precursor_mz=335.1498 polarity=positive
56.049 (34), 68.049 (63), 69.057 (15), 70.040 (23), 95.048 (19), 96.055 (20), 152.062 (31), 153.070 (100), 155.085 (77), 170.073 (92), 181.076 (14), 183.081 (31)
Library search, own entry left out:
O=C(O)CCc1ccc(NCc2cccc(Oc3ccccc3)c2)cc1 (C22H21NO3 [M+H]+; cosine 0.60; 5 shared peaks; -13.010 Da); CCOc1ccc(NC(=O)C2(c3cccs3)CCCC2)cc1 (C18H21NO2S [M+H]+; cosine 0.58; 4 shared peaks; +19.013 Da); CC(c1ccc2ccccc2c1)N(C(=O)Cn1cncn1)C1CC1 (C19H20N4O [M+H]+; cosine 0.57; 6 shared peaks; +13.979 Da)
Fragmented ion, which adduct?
[M+H]+
Neutral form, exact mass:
334.1430
Molecular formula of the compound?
C19H18N4O2
Candidate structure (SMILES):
O=C(COc1ccc(-c2ccccc2)cc1)N1CC(n2nccn2)C1
Instrument:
Orbitrap ID-X
Which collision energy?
60% (normalized)
